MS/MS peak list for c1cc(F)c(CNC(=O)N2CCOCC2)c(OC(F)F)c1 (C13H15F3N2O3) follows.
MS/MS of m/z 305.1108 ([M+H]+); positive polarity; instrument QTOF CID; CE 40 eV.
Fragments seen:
127.036 = 1.00, 125.040 = 0.85, 114.056 = 0.71 C5H8NO2+, 152.051 = 0.63, 88.077 = 0.63 C4H10NO+, 175.037 = 0.49 C8H6F3O+, 70.030 = 0.29 C3H4NO+, 109.045 = 0.17 C7H6F+, 77.040 = 0.04, 70.067 = 0.02 C4H8N+, 97.046 = 0.02, 107.030 = 0.02
CCS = 162.1
